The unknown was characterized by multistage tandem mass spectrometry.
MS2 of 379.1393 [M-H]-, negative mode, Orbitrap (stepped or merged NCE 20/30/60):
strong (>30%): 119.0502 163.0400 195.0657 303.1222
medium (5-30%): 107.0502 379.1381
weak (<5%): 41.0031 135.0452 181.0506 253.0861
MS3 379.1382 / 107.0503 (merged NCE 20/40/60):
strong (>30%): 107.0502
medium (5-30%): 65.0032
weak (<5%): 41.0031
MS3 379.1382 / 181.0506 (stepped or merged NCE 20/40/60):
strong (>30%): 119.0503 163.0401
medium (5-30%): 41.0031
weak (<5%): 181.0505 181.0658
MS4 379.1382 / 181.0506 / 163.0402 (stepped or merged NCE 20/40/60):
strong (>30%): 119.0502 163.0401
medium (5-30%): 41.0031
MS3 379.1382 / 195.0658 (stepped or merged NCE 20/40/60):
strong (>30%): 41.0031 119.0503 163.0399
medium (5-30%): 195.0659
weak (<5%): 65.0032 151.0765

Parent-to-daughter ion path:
C19H23O8-, minus C12H16O7 gives C7H7O-
C19H23O8-, minus C10H14O4 gives C9H9O4-, minus H2O gives C9H7O3-
C19H23O8-, minus C9H12O4 gives C10H11O4-
- Chemical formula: C19H24O8
- Chemotaxonomic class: Benzoic acids and derivatives
- Structure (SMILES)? COC(=O)c1c(C)cc(OC2=C(C)C(=O)C(O)C(C)(OC)C2O)c(C)c1O
- Which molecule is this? methyl 4-(4,6-dihydroxy-5-methoxy-2,5-dimethyl-3-oxocyclohexen-1-yl)oxy-2-hydroxy-3,6-dimethylbenzoate
